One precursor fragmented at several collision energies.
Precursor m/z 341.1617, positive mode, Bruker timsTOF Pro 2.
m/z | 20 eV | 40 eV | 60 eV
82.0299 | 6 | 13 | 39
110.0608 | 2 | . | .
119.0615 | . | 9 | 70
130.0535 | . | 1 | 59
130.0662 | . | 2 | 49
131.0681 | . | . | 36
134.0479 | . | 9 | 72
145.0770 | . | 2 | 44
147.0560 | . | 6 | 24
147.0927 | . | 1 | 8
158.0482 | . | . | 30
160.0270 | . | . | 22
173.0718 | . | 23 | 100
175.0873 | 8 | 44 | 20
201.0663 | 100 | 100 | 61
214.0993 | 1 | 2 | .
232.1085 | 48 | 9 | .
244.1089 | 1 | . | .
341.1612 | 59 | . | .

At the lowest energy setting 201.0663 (C11H9N2O2+) is the base peak; at the highest, 173.0718 (C10H9N2O+) is.
Question: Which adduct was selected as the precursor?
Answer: [M+H]+
Question: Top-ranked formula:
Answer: C18H20N4O3
Question: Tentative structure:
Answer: CCc1nocc1CN(C)C(=O)c1ccc2[nH]c(=O)n(C3CC3)c2c1
Question: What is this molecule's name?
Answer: 3-cyclopropyl-N-[(3-ethyl-1,2-oxazol-4-yl)methyl]-N-methyl-2-oxo-2,3-dihydro-1H-1,3-benzodiazole-5-carboxamide
